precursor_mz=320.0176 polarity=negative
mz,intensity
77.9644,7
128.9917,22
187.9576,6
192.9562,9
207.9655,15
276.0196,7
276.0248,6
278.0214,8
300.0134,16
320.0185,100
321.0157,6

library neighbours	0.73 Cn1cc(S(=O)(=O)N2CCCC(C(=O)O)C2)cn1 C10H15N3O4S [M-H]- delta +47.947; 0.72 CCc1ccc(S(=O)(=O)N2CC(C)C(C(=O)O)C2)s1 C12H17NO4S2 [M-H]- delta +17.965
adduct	[M-H]-
formula	C12H13ClFNO4S
fragments	300.0134 C12H11ClNO4S-, 207.9655 C6H4ClFNO2S-, 192.9562 C6H3ClFO2S-, 128.9917 C6H3ClF-, 77.9644 NO2S-
smiles	O=C(O)C1CCN(S(=O)(=O)c2c(F)cccc2Cl)CC1
instrument	Bruker timsTOF Pro 2
collision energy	stepped 20/40/60 eV
ccs	173.3
